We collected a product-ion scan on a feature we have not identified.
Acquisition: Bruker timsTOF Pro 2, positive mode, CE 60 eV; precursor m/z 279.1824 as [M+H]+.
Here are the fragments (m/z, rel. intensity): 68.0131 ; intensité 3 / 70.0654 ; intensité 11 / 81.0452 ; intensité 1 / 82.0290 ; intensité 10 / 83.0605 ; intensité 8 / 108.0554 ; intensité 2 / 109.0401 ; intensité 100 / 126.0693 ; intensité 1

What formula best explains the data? C14H22N4O2. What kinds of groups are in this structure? amide; lactam; pyrazole. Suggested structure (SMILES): CCCCn1cc(C(=O)NC2CCCNC2=O)c(C)n1.
